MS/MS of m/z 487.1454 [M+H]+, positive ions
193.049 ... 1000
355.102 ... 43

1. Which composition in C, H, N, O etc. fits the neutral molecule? C21H26O13
2. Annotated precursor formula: C21H27O13+
3. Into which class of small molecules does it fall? Phenylpropanoids and polyketides > Coumarins and derivatives
4. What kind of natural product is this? Shikimates and Phenylpropanoids / Coumarins
5. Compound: Fabiatrin
6. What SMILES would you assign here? COc1cc2ccc(=O)oc2cc1OC1OC(COC2OCC(O)C(O)C2O)C(O)C(O)C1O
7. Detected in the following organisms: Atractylodes lancea
8. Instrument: Orbitrap ID-X
9. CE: NCE 20
